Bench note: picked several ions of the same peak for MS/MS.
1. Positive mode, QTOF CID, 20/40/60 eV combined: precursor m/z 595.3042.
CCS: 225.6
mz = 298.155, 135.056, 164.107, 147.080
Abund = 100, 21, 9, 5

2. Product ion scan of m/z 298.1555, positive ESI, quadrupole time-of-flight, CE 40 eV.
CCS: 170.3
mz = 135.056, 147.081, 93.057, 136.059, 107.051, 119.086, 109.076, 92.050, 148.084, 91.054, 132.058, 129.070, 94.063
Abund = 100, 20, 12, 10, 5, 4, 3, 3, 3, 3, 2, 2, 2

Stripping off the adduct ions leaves 297.1485 from 595.3042 as [2M+H]+, 297.1482 from 298.1555 as [M+H]+.
Elemental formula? C17H19N3O2. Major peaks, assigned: from the [2M+H]+ precursor, 298.155 C17H20N3O2+, 164.107 C10H14NO+, 147.080 C10H11O+, 135.056 C7H7N2O+. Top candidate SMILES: O=C(NCc1cccnc1)N1CCCC1c1ccc(O)cc1.
